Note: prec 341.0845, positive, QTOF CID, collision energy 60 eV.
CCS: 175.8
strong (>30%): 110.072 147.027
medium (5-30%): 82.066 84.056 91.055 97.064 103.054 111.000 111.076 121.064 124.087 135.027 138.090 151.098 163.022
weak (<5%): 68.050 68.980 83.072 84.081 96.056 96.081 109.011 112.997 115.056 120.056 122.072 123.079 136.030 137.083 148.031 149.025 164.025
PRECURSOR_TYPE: [M+H]+. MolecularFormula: C14H17ClN4O2S. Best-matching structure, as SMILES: Cc1nc(C2CCN(S(=O)(=O)c3ccc(Cl)cc3)CC2)n[nH]1.
